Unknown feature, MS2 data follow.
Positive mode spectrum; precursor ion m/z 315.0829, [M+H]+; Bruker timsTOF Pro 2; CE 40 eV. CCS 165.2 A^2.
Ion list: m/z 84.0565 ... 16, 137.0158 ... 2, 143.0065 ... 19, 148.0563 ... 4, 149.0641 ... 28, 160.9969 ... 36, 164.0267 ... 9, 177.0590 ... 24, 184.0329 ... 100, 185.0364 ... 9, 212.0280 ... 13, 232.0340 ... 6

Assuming [M+H]+, what neutral mass results? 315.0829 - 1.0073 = 314.0756 Da.
There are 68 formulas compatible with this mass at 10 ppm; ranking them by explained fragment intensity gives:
C8H10F4N6O3 +1.8 ppm, 100%
C13H13ClF2N4O +3.3 ppm, 100%
C12H13F2N4O2P +3.8 ppm, 100%
C11H9F3N6O2 +5.5 ppm, 100%
NOTE: C13H13ClF2N4O and C8H10F4N6O3 tie on coverage -> reporting C13H13ClF2N4O (+3.3 ppm, RDBE 8)
Explaining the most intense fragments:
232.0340 C10H9ClF2NO+, loss of C3H5N3
212.0280 C10H8ClFNO+, loss of C3H6FN3
184.0329 C9H8ClFN+, loss of C4H6FN3O
160.9969 C7H4ClF2+, loss of C6H10N4O
84.0565 C3H6N3+, loss of C10H8ClF2NO
Which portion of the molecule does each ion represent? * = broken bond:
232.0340 *CCNC(=O)C(F)(F)c1cccc(Cl)c1
160.9969 *C(F)(F)c1cccc(Cl)c1
84.0565 *n1cnnc1C
Answer: C13H13ClF2N4O, Cc1nncn1CCNC(=O)C(F)(F)c1cccc(Cl)c1
